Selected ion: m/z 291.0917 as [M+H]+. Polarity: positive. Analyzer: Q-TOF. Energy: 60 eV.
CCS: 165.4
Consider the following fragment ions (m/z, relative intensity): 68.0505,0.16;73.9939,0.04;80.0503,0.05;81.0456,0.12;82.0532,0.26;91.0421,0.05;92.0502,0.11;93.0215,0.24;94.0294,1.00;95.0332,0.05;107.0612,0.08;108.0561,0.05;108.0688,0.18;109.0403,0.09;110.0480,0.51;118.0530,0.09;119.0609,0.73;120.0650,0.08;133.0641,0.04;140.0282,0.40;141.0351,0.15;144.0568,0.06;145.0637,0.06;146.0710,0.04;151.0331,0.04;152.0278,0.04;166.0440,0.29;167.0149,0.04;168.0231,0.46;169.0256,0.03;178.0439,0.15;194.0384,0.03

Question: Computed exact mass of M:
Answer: 290.0837
Question: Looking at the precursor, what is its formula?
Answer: C13H15N4O2S+
Question: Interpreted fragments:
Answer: 168.0231 C6H6N3OS+; 140.0282 C5H6N3S+; 94.0294 C5H4NO+
Question: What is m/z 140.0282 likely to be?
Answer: C5H6N3S+
Question: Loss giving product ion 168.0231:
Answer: C7H9NO
Question: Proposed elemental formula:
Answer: C13H14N4O2S
Question: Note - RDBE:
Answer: 9
Question: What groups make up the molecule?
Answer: thioether; furan
Question: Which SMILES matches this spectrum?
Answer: c1ccc(-c2nnc(SCc3conc3C)n2CC)o1
Question: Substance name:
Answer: 4-ethyl-3-(furan-2-yl)-5-{[(3-methyl-1,2-oxazol-4-yl)methyl]sulfanyl}-4H-1,2,4-triazole
